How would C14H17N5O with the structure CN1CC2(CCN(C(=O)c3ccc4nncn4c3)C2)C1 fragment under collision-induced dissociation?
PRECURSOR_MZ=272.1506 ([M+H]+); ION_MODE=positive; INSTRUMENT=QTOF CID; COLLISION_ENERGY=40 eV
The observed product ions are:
strong (>30%): 119.024 146.036 [C7H4N3O+]
medium (5-30%): 91.029 118.040 [C6H4N3+] 148.051 [C7H6N3O+]
weak (<5%): 96.081 [C6H10N+] 110.097 [C7H12N+] 120.056 [C6H6N3+] 229.109 [C12H13N4O+]
